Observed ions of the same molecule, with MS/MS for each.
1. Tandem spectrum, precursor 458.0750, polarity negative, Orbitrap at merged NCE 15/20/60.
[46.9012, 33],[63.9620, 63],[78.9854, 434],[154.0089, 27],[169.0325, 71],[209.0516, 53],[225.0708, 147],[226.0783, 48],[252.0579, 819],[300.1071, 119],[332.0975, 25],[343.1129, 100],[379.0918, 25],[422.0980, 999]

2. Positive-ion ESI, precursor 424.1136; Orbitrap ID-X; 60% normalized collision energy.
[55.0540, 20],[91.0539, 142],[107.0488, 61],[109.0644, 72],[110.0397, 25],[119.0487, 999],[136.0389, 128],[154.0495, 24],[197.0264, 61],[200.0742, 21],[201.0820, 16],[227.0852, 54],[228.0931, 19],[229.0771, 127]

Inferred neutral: 423.1056 from 458.0750 as [M+Cl]-; 423.1063 from 424.1136 as [M+H]+
Molecular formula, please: C22H18FN3O3S
Which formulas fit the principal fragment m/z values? from the [M+Cl]- precursor, 422.0980 C22H17FN3O3S-; 343.1129 C21H14FN3O-; 169.0325 C8H9O2S-; 78.9854 CH3O2S-; 63.9620 O2S-
Enter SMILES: Cc1ccc(S(C)(=O)=O)cc1C(=O)Nc1ccc(-c2nc3c(F)cccc3[nH]2)cc1
Compound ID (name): N-[4-(4-fluoro-1H-1,3-benzodiazol-2-yl)phenyl]-5-methanesulfonyl-2-methylbenzamide
